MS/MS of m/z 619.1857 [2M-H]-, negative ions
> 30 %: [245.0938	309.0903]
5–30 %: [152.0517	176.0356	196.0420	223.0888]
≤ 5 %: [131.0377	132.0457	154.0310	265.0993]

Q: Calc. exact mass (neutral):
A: 310.0965
Q: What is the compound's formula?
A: C14H15FN2O5
Q: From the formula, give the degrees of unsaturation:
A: 8
Q: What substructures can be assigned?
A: carboxylic acid; amide; benzene ring; morpholine; aryl fluoride
Q: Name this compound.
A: 4-(3-acetamido-4-fluorobenzoyl)morpholine-3-carboxylic acid
Q: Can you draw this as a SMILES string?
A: CC(=O)Nc1cc(C(=O)N2CCOCC2C(=O)O)ccc1F
Q: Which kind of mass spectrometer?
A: Bruker timsTOF Pro 2
Q: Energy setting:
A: 20/40/60 eV combined
Q: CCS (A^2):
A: 233.2
